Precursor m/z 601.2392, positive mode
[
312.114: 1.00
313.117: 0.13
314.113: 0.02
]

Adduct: [2M+Na]+. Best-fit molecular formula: C15H19N3OS. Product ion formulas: 312.114 C15H19N3NaOS+. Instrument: Bruker timsTOF Pro 2. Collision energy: 40 eV. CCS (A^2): 236.2.
